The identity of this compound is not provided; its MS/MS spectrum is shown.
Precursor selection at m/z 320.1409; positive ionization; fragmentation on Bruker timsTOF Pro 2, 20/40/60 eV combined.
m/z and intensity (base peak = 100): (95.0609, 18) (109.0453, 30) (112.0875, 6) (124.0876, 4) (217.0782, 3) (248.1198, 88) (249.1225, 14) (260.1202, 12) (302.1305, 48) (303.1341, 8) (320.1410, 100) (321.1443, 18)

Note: [M+H]+ assumed; M = 320.1409 - 1.0073 = 319.1336 Da.
Mass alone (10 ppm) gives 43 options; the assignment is C16H18FN3O3, error +1.3 ppm, RDBE 9.
Major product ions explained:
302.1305 C16H17FN3O2+, loss of water (H2O)
260.1202 C14H15FN3O+, loss of acetic acid (C2H4O2)
248.1198 C13H15FN3O+, loss of C3H4O2
109.0453 C7H6F+, loss of C9H13N3O3; fluorobenzyl
95.0609 C5H7N2+, loss of C11H12FNO3
These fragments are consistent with 3-{4-[2-(3-fluorophenyl)acetamido]-3,5-dimethyl-1H-pyrazol-1-yl}propanoic acid, C16H18FN3O3 (c1c(F)cccc1CC(=O)Nc1c(C)nn(CCC(=O)O)c1C).
